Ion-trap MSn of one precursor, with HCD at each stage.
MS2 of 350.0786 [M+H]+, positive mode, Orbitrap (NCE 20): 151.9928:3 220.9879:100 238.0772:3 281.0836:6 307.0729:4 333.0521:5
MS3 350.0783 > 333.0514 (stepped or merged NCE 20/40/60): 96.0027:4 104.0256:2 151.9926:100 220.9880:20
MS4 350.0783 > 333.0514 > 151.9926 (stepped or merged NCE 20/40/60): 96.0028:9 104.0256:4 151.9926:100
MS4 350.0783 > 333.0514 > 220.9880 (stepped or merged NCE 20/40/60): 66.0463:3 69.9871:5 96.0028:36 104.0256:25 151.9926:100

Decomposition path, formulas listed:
C13H15F3N3O3S+ -(H3N)-> C13H12F3N2O3S+ -(C6H8F3N2O)-> C7H4O2S+
C13H15F3N3O3S+ -(H3N)-> C13H12F3N2O3S+ -(C5H8N2O)-> C8H4F3O2S+
Identify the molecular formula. C13H14F3N3O3S. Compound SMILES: NC(=O)NC1CCN(C(=O)c2ccccc2[S+]([O-])C(F)(F)F)C1.
